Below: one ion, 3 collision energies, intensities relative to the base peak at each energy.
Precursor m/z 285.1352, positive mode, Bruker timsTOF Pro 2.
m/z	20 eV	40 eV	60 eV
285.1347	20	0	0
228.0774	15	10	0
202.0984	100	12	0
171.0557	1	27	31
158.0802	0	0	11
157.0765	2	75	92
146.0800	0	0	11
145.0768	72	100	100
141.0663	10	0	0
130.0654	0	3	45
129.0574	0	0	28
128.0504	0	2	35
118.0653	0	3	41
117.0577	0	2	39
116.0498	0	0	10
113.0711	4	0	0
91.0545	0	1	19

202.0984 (C11H12N3O+) is most intense at low collision energy but is overtaken by 145.0768 (C9H9N2+) at high collision energy.
Adduct	[M+H]+
Fragments	228.0774 C12H10N3O2+, 202.0984 C11H12N3O+, 171.0557 C10H7N2O+, 157.0765 C10H9N2+, 145.0768 C9H9N2+, 130.0654 C9H8N+, 129.0574 C9H7N+, 128.0504 C9H6N+
Formula	C15H16N4O2
Smiles	O=C(CNC(=O)NC1CC1)Nc1cnc2ccccc2c1
Name	2-[(cyclopropylcarbamoyl)amino]-N-(quinolin-3-yl)acetamide
